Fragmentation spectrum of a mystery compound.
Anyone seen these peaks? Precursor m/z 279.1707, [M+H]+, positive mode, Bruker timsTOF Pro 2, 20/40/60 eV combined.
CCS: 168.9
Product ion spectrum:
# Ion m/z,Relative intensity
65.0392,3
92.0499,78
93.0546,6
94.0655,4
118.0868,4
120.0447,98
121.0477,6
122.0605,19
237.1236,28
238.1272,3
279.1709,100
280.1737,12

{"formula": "C15H22N2O3", "smiles": "Cc1ncccc1C(=O)N1CCOC(COC(C)C)C1"}
